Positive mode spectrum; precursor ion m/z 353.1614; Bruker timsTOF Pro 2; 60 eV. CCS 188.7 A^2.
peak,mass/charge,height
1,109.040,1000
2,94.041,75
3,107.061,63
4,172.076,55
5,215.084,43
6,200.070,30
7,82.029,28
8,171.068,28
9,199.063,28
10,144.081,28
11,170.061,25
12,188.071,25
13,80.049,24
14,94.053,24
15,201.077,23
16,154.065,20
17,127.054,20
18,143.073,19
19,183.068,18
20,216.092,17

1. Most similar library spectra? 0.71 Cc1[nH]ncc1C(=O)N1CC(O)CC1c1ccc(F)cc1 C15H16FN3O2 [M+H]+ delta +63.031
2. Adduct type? [M+H]+
3. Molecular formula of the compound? C19H20N4O3
4. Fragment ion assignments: 172.076 C11H10NO+; 109.040 C5H5N2O+; 107.061 C6H7N2+; 94.041 C4H4N3+
5. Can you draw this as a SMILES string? CCOc1ccc(Oc2cc(CNC(=O)c3cnn(C)c3)ccn2)cc1
6. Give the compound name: N-{[2-(4-ethoxyphenoxy)pyridin-4-yl]methyl}-1-methyl-1H-pyrazole-4-carboxamide
